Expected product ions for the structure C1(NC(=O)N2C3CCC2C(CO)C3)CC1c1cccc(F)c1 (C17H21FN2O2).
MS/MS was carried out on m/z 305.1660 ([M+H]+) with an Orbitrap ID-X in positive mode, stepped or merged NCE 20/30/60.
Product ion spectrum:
s above 30% of base peak: 154.086 [C8H12NO2+], 152.087 [C9H11FN+], 128.107 [C7H14NO+], 111.080 [C7H11O+], 93.070 [C7H9+], 91.054 [C7H7+], 67.054 [C5H7+] | m 5-30%: 95.049 [C6H7O+]
